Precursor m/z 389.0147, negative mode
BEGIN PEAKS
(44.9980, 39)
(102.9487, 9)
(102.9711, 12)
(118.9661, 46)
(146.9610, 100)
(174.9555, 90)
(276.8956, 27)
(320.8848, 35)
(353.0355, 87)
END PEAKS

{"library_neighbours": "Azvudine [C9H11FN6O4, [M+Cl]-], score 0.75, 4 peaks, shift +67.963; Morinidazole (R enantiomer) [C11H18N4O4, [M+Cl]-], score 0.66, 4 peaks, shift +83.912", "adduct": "[M+Cl]-", "formula": "C15H15ClN2O4S", "class": "Benzene and substituted derivatives / Anilides", "name": "Xipamide", "smiles": "Cc1cccc(C)c1NC(=O)c1cc(S(N)(=O)=O)c(Cl)cc1O", "instrument": "Orbitrap ID-X, MSn scans merged into one pseudo-MS2", "collision_energy": "stepped or merged NCE 15/20/40/60"}
